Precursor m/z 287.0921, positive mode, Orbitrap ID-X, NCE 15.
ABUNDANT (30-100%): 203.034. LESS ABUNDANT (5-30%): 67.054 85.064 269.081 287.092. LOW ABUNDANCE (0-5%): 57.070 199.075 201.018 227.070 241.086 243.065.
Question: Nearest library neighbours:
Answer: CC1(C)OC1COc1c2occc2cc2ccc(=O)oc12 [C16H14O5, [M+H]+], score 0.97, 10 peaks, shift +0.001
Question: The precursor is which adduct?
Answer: [M+H-H2O]+
Question: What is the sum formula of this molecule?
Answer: C16H16O6
Question: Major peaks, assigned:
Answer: 269.081 C16H13O4+; 203.034 C11H7O4+; 201.018 C11H5O4+; 85.064 C5H9O+; 67.054 C5H7+
Question: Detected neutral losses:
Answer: H2O (water) to 269.081
Question: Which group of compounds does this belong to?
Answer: Coumarins and derivatives / Furanocoumarins
Question: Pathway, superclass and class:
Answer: Shikimates and Phenylpropanoids / Coumarins / Furocoumarins
Question: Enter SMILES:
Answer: CC(C)(O)C(O)COc1c2occc2cc2ccc(=O)oc12
Question: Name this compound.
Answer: Heraclenol
Question: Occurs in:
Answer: Skimmia laureola, Rhadinothamnus rudis, Metrodorea flavida, Decatropis bicolor and others
